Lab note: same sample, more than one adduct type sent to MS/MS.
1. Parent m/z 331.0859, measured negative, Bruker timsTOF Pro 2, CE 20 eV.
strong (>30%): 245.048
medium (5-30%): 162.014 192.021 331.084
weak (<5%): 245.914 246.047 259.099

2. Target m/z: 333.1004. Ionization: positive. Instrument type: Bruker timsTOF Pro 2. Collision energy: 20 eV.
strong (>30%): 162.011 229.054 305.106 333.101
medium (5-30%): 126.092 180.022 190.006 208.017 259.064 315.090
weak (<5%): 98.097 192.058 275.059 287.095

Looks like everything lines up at 332.0932 from 331.0859 as [M-H]-, 332.0931 from 333.1004 as [M+H]+ neutral.
{"formula": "C17H17ClN2O3", "fragments": "from the [M+H]+ precursor, 305.106 C16H18ClN2O2+; 229.054 C13H10ClN2+; 190.006 C10H5ClNO+; 162.011 C9H5ClN+; 126.092 C7H12NO+", "smiles": "C(=O)(c1ccc2ccc(Cl)cc2n1)N(CC(C)C(=O)O)C1CC1"}
